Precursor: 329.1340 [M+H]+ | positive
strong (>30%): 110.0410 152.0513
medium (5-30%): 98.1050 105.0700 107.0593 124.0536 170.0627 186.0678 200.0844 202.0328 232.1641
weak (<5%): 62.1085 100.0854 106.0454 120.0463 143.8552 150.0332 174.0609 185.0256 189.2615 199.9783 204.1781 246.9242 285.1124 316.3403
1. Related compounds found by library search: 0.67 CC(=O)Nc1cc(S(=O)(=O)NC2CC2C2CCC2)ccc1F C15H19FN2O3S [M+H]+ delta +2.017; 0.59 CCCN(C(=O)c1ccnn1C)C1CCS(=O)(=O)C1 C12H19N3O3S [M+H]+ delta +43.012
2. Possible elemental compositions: C14H20N2O7 (-1.0 ppm), C15H21FN2O3S (+3.1 ppm), C16H22FO4P (+8.4 ppm); 60 CHNOPSFCl formulas within 10 ppm
3. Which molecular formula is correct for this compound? C15H21FN2O3S
4. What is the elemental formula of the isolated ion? C15H22FN2O3S+
5. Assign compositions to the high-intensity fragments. 202.0328 C8H9FNO2S+; 152.0513 C8H7FNO+; 110.0410 C6H5FN+
6. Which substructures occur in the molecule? amide, sulfonamide, benzene ring, aryl fluoride
7. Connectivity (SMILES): C1(C)CCC(NS(=O)(=O)c2ccc(F)c(NC(C)=O)c2)CC1
8. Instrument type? Bruker timsTOF Pro 2
9. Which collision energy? 40 eV
10. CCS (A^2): 188.1
